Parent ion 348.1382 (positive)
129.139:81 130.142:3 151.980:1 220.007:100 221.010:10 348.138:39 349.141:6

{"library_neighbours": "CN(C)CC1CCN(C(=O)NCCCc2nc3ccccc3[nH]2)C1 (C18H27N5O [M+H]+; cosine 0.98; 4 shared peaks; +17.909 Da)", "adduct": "[M+H]+", "candidate_formulas": "C17H21N3O3S (+1.6 ppm), C12H28Cl2N3O2P (+3.8 ppm), C11H22N7O2PS (+4.6 ppm), C12H25ClF2N3O2P (-9.1 ppm); 72 CHNOPSFCl formulas within 10 ppm", "formula": "C17H21N3O3S", "precursor_ion": "C17H22N3O3S+", "smiles": "c1ccoc1C(=O)Nc1sccc1C(=O)N1CCN(CCC)CC1", "instrument": "Bruker timsTOF Pro 2", "collision_energy": "20 eV", "ccs": "177.0"}
